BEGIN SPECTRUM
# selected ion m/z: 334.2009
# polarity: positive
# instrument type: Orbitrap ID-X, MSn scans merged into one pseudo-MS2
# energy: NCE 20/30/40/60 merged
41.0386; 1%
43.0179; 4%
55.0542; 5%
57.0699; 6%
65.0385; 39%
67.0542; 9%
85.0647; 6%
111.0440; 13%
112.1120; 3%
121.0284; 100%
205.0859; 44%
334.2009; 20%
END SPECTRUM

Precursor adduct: [M+H]+. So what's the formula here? C19H27NO4. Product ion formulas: 205.0859 C12H13O3+; 121.0284 C7H5O2+; 65.0385 C5H5+. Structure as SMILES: CC1(CO)CCCN(C(=O)c2ccc(OC3CCOCC3)cc2)C1.
